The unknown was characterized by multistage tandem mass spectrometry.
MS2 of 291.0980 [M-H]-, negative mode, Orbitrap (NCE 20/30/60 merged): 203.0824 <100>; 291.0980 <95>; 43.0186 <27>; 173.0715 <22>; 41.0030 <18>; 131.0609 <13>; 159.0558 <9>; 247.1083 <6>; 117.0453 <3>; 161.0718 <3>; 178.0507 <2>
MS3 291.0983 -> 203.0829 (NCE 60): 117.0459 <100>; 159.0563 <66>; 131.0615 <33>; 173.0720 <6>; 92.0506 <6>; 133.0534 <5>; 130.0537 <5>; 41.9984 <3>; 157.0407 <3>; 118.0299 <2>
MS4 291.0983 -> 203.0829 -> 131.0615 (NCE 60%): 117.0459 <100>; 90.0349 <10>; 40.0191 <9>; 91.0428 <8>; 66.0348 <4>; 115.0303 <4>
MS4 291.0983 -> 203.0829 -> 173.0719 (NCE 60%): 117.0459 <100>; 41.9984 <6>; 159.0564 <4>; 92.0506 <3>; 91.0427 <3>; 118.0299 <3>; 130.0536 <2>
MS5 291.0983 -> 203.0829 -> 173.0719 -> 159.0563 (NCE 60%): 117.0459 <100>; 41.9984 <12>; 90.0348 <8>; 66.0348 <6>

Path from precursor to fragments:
C14H15N2O5- -(C3H4O3)-> C11H11N2O2- -(C3H4O2)-> C8H7N2-
C14H15N2O5- -(C3H4O3)-> C11H11N2O2- -(CH2O)-> C10H9N2O- -(CH2)-> C9H7N2O-
Empirical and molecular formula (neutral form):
C14H16N2O5
Best-matching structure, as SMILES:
CC(=O)Nc1ccc(C(=O)N2CCOC(C(=O)O)C2)cc1
